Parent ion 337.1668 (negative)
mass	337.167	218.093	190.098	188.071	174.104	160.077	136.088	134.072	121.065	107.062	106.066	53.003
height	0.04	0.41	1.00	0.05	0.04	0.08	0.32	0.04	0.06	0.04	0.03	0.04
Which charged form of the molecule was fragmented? [M-H]-. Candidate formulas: C19H22N4O2 (-0.6 ppm), C10H24FN8O2P (-0.9 ppm), C13H28Cl2N6 (-3.5 ppm); 19 CHNOPSFCl formulas within 5 ppm. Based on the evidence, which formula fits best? C19H22N4O2. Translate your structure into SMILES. Cc1ccc(N2CC(C(=O)Nc3c4c(nn3C)CCC4)CC2=O)cc1. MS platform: Orbitrap ID-X, MSn scans merged into one pseudo-MS2. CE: stepped or merged NCE 20/30/40/60.
